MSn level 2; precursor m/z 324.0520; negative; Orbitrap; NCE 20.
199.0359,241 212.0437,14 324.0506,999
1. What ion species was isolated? [M-H]-
2. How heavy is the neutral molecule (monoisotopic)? 325.0594
3. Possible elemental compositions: C15H11ClF3N3 (-0.3 ppm), C9H9FN9O2P (-2.5 ppm), C10H9ClFN9O (-3.0 ppm), C12H18Cl2FN3S (+3.2 ppm); 37 CHNOPSFCl formulas within 5 ppm
4. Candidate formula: C15H11ClF3N3
5. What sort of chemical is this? Organoheterocyclic compounds > Benzimidazoles
6. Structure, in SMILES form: Nc1nc2cc(C(F)(F)F)ccc2n1Cc1ccc(Cl)cc1
